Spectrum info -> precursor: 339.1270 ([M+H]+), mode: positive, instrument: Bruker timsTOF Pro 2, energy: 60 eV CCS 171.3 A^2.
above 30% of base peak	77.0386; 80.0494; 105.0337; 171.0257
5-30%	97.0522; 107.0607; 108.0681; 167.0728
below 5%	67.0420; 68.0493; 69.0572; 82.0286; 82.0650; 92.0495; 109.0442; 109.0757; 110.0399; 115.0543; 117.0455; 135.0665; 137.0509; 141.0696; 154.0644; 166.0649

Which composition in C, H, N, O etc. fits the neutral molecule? C15H16F2N4O3. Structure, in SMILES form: COC1CN(Cc2cccc3c2OC(F)(F)O3)CC1c1c[nH]nn1.
